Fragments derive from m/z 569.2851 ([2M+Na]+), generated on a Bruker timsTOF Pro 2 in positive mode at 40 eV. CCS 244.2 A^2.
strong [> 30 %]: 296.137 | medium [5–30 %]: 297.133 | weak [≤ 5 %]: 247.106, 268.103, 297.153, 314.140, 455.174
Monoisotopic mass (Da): 273.1477. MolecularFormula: C15H19N3O2. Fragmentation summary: 296.137 C15H19N3NaO2+.
